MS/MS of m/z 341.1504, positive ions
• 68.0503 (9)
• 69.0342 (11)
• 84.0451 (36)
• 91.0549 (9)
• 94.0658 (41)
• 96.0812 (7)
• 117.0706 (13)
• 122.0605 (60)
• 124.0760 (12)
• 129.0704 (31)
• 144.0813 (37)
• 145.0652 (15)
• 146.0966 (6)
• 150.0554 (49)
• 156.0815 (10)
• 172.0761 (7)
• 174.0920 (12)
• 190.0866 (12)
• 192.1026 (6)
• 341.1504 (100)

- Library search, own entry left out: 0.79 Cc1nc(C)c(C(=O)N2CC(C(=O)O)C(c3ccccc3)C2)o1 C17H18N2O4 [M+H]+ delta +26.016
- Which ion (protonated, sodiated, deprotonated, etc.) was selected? [M+H]+
- Formula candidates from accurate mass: C19H20N2O4 (+2.4 ppm), C17H25O5P (-2.5 ppm), C14H18F2N6O2 (-8.3 ppm); 62 CHNOPSFCl formulas within 10 ppm
- What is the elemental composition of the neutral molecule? C19H20N2O4
- Which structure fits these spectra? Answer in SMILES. Cc1nc(C2CC2)oc1C(=O)N1CC(C(=O)O)C(c2ccccc2)C1
- Name: (3S,4R)-1-(2-cyclopropyl-4-methyl-1,3-oxazole-5-carbonyl)-4-phenylpyrrolidine-3-carboxylic acid
- Which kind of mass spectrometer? Bruker timsTOF Pro 2
- CE: 40 eV
- Collision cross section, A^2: 187.3
